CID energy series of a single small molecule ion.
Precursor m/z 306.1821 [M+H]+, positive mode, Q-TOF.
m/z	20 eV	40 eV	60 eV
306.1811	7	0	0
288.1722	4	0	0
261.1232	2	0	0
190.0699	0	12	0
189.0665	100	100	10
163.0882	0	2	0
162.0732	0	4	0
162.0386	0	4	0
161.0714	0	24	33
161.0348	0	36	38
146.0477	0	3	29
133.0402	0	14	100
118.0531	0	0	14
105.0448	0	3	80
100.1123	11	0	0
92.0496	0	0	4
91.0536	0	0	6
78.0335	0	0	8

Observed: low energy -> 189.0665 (C10H9N2O2+) base peak; high energy -> 133.0402 (C7H5N2O+) base peak.
What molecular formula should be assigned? C16H23N3O3
What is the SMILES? CCC(O)CN(CC)C(=O)c1ccc2c(c1)[nH]c(=O)n2CC
